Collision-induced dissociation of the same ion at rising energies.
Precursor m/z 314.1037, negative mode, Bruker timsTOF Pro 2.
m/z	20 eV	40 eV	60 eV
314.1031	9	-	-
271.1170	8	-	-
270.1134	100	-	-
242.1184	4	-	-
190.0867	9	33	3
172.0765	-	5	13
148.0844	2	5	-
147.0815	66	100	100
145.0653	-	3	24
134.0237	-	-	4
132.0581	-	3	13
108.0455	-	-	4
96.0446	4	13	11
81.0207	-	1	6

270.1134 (C16H16NO3-) dominates at low energy and 147.0815 (C10H11O-) at high energy.
By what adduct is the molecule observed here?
[M-H]-
Which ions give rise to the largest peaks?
270.1134 C16H16NO3-, 190.0867 C11H12NO2-, 172.0765 C11H10NO-, 147.0815 C10H11O-, 145.0653 C10H9O-, 132.0581 C9H8O-, 96.0446 C5H6NO-
Molecular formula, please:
C17H17NO5
Propose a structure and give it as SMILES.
Cc1cc2c(cc1C)OC(C(=O)NCc1ccc(C(=O)O)o1)C2
